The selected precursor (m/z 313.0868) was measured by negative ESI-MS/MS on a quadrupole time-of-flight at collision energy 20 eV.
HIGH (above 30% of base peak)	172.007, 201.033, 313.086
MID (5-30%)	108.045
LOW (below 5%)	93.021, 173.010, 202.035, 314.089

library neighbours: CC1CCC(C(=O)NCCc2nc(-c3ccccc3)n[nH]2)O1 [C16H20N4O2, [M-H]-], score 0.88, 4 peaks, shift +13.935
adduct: [M-H]-
neutral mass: 314.0936
formula: C13H18N2O5S
precursor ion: C13H17N2O5S-
name: 1-(N-methyl-5-methoxypyridine-3-sulfonamido)cyclopentane-1-carboxylic acid
smiles: c1ncc(OC)cc1S(=O)(=O)N(C)C1(C(=O)O)CCCC1
